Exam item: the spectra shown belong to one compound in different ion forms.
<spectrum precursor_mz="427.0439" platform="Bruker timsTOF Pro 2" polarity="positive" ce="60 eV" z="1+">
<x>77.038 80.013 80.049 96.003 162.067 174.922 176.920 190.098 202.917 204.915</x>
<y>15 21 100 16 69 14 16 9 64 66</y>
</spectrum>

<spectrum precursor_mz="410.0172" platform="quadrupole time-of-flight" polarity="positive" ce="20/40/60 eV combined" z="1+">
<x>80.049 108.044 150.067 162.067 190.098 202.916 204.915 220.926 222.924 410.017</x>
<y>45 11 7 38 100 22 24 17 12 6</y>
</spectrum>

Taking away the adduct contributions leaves 409.0101 from 427.0439 as [M+NH4]+; 409.0099 from 410.0172 as [M+H]+.
Proposed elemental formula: C16H16BrN3O3S. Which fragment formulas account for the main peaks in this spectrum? from the [M+H]+ precursor, 220.926 C6H6BrO2S+; 202.916 C6H4BrOS+; 190.098 C10H12N3O+; 162.067 C8H8N3O+; 80.049 C5H6N+. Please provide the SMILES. CC(C)(c1noc(C2(C#N)CCC2)n1)S(=O)(=O)c1ccc(Br)cc1.
